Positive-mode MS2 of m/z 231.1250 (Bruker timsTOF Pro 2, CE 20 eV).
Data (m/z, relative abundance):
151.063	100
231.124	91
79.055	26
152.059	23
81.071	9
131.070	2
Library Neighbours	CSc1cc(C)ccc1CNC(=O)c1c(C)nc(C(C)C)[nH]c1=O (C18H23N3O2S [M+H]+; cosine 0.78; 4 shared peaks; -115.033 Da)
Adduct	[M+H-H2O]+
Formula	C12H16N4O2
Fragments	151.063 C6H7N4O+, 81.071 C6H9+, 79.055 C6H7+
Smiles	Cn1ncc2c(=O)n(CC3(O)CCCC3)cnc21
Name	5-[(1-hydroxycyclopentyl)methyl]-1-methyl-1H,4H,5H-pyrazolo[3,4-d]pyrimidin-4-one
